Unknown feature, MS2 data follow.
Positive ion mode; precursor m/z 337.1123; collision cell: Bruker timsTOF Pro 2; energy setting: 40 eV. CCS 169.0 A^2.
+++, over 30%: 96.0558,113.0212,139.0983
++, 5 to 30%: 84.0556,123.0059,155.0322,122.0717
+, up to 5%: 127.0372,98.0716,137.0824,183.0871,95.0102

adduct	[M+H]+
neutral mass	336.1045
precursor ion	C12H16F3N4O4+
fragments	139.0983 C6H11N4+; 113.0212 C3H4F3O+; 96.0558 C4H6N3+
formula	C12H15F3N4O4
groups	carboxylic acid; amide; methoxy; trifluoromethyl
smiles	COC(CC(=O)N1Cc2nnc(C)n2CC1C(=O)O)C(F)(F)F
